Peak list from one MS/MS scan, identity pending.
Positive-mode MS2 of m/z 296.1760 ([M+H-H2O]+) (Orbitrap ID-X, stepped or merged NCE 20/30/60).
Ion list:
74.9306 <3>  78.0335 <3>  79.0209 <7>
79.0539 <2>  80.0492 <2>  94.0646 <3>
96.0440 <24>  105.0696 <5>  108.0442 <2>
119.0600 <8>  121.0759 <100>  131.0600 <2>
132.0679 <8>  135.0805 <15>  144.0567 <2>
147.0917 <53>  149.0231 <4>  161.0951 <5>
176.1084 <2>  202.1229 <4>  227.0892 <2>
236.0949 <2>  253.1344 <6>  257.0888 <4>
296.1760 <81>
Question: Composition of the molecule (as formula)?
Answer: C18H23N3O2
Question: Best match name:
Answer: 1-(4-METHOXYPHENYL)-2-[4-(PYRIDIN-2-YL)PIPERAZIN-1-YL]ETHAN-1-OL
Question: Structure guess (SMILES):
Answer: COc1ccc(C(O)CN2CCN(c3ccccn3)CC2)cc1
